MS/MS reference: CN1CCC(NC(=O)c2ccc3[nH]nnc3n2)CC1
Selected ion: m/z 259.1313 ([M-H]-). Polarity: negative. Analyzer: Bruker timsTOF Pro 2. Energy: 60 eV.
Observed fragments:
- LARGE [above 30% of base peak]: 91.0295
- MEDIUM [5-30%]: 89.0138; 90.0217; 119.0359 [C5H3N4-]
Ion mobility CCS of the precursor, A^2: 168.0
